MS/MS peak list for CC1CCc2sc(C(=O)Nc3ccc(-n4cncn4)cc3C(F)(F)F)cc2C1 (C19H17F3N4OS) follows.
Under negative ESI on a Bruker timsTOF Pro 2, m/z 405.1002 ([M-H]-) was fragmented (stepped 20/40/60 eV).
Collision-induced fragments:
minor [0-5%]:
109.0121 [C6H5S-]
intermediate [5-30%]:
151.0592 [C9H11S-]; 253.0349 [C10H4F3N4O-]; 178.0225
dominant [30-100%]:
405.1007 [C19H16F3N4OS-]; 226.0235
